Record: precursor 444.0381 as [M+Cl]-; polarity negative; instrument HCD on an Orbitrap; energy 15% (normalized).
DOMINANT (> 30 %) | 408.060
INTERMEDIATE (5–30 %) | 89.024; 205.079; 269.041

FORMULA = C18H20ClN3O2S2
PRECURSOR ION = C18H20Cl2N3O2S2-
FRAGMENTS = 408.060 C18H19ClN3O2S2-
NEUTRAL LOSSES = ClH (hydrogen chloride) to 408.060
CLASS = Benzenoids > Benzene and substituted derivatives > Halobenzenes
SMILES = Cc1[nH]nc(-c2c(C)sc(C)c2S(=O)(=O)NCc2ccc(Cl)cc2)c1C
NAME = N-[(4-CHLOROPHENYL)METHYL]-4-(3,4-DIMETHYL-1H-PYRAZOL-5-YL)-2,5-DIMETHYLTHIOPHENE-3-SULFONAMIDE
